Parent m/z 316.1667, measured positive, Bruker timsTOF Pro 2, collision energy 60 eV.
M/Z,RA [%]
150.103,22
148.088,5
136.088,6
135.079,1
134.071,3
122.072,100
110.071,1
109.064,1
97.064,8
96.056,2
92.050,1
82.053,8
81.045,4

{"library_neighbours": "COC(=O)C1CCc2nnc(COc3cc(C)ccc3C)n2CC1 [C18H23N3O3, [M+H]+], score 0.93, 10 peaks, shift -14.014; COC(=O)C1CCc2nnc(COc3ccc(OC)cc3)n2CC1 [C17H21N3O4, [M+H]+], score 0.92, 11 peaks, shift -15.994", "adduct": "[M+H]+", "candidate_formulas": "C12H24F3N3OS (+0.7 ppm), C17H21N3O3 (+3.6 ppm), C8H26N7O2PS (-3.8 ppm), C12H27FNO5P (-5.3 ppm); 33 CHNOPSFCl formulas within 10 ppm", "formula": "C17H21N3O3", "fragments": "150.103 C8H12N3+, 148.088 C8H10N3+, 136.088 C7H10N3+, 122.072 C6H8N3+, 97.064 C6H9O+", "smiles": "COC(=O)C1CCc2nnc(COc3ccc(C)cc3)n2CC1", "name": "methyl 3-[(4-methylphenoxy)methyl]-5H,6H,7H,8H,9H-[1,2,4]triazolo[4,3-a]azepine-7-carboxylate"}
